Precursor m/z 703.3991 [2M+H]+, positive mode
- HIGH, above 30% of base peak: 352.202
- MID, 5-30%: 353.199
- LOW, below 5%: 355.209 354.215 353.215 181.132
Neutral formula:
C21H25N3O2
Which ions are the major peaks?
352.202 C21H26N3O2+
Output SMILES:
C1CCC(NC(=O)c2ccc3ccccc3c2)CN1C1CCN(C)C1=O
What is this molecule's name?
N-[1-(1-methyl-2-oxopyrrolidin-3-yl)piperidin-3-yl]naphthalene-2-carboxamide
Which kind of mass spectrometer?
Bruker timsTOF Pro 2
Energy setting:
40 eV
CCS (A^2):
262.3
